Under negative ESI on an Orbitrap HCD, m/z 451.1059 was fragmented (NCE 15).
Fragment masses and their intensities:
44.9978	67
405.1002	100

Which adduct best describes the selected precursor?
[M+HCOO]-
State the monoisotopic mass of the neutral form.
406.1075
Write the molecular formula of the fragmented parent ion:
C20H18F3N4O3S-
Key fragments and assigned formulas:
405.1002 C19H16F3N4OS-
Which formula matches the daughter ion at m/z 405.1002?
C19H16F3N4OS-
List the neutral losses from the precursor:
CH2O2 (formic acid from the adduct) to 405.1002
Provide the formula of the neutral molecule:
C19H17F3N4OS
Q: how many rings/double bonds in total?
12
Key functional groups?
amide, benzene ring, pyridine, piperidine, thiazole, trifluoromethyl
SMILES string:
C1CN(c2ccncc2C(N)=O)CCC1c1nc2cc(C(F)(F)F)ccc2s1
